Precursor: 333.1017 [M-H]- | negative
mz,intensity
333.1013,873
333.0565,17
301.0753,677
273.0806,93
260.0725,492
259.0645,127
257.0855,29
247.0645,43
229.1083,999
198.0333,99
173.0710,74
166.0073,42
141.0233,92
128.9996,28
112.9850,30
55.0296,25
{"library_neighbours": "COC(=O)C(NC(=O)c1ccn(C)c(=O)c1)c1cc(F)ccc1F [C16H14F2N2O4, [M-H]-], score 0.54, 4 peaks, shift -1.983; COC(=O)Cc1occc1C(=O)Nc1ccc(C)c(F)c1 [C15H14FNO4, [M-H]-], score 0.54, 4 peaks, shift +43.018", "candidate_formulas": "C16H11FN8 (-0.3 ppm), C11H23FO8S (-2.4 ppm), C15H18N4O3S (-2.9 ppm), C11H20F2O9 (+4.3 ppm), C10H21F2N2O6P (-4.6 ppm); 37 CHNOPSFCl formulas within 5 ppm", "formula": "C15H18N4O3S", "groups": "ester; amide; methoxy; thioether; benzene ring", "smiles": "COC(=O)CSc1nnc(CNC(=O)c2cccc(C)c2)n1C", "instrument": "Orbitrap ID-X", "collision_energy": "NCE 20%"}
